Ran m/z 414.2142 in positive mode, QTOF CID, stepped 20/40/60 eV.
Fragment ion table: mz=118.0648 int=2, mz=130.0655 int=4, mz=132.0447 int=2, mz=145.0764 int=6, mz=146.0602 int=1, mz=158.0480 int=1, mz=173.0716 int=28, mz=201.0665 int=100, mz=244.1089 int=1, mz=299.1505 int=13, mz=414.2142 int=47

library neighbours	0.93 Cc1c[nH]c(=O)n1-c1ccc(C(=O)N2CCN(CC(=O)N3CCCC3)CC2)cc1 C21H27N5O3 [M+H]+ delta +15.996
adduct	[M+H]+
neutral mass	413.2063
candidate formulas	C21H27N5O4 (+1.5 ppm), C17H33ClFN3O5 (-5.7 ppm), C10H28F4N9O2P (+7.1 ppm); 81 CHNOPSFCl formulas within 10 ppm
formula	C21H27N5O4
fragments	299.1505 C16H19N4O2+, 201.0665 C11H9N2O2+, 173.0716 C10H9N2O+, 145.0764 C9H9N2+, 130.0655 C9H8N+
smiles	Cc1c[nH]c(=O)n1-c1ccc(C(=O)N2CCN(CC(=O)N3CCOCC3)CC2)cc1
